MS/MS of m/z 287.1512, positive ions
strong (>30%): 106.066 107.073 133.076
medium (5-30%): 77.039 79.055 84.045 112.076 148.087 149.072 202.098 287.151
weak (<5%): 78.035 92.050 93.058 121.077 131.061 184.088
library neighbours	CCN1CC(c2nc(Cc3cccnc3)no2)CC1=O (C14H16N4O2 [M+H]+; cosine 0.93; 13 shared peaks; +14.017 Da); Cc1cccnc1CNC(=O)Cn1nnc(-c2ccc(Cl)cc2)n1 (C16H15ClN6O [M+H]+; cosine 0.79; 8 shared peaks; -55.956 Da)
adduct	[M+H]+
candidate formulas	C7H20ClFN8O (+2.3 ppm), C15H18N4O2 (+3.3 ppm), C11H23FO7 (+4.0 ppm), C7H23ClN8S (-5.5 ppm), C11H24ClFN2O3 (-7.1 ppm); 22 CHNOPSFCl formulas within 10 ppm
formula	C15H18N4O2
rdbe	9
smiles	CCN1CC(c2nc(Cc3ccc(C)nc3)no2)CC1=O
instrument	Bruker timsTOF Pro 2
collision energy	40 eV
